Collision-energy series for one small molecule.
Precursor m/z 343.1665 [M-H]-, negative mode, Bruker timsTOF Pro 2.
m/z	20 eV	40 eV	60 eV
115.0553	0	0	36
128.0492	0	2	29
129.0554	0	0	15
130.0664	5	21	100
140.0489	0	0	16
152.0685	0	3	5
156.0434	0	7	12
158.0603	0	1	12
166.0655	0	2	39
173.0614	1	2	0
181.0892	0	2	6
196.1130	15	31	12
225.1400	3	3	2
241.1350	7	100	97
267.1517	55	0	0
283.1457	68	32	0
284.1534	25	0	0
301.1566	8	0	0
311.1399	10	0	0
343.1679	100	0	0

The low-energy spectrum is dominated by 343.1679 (C19H23N2O4-), the high-energy spectrum by 130.0664 (C9H8N-).
fragments	311.1399 C18H19N2O3-, 284.1534 C17H20N2O2-, 283.1457 C17H19N2O2-, 267.1517 C17H19N2O-, 241.1350 C15H17N2O-, 196.1130 C14H14N-, 166.0655 C12H8N-, 158.0603 C10H8NO-
formula	C19H24N2O4
smiles	COC(=O)C1(NC(=O)C2CCN(C(C)=O)CC2)CCc2ccccc21
name	methyl 1-(1-acetylpiperidine-4-amido)-2,3-dihydro-1H-indene-1-carboxylate
